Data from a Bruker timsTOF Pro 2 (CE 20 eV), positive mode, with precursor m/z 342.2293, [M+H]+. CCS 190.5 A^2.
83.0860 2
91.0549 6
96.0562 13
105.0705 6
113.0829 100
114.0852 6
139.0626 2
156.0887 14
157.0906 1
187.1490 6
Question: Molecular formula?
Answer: C19H27N5O
Question: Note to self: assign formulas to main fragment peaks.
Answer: 156.0887 C5H10N5O+; 113.0829 C4H9N4+; 105.0705 C8H9+; 96.0562 C4H6N3+; 91.0549 C7H7+
Question: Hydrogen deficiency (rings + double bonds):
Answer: 9
Question: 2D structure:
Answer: Cn1cnc(CNC(=O)NC(CC2CCCCC2)c2ccccc2)n1
